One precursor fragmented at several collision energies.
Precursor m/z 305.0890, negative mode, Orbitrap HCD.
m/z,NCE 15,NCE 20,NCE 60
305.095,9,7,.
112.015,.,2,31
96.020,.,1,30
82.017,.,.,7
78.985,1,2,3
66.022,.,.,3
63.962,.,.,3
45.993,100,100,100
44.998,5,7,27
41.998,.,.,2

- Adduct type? [M+HCOO]-
- Assign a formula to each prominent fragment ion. 112.015 C3H2N3O2-, 96.020 C3H2N3O-, 45.993 NO2-
- Which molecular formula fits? C12H12N4O3
- How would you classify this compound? Organic nitro compounds
- Assigned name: Benznidazole
- Elucidated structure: O=C(Cn1ccnc1[N+](=O)[O-])NCc1ccccc1
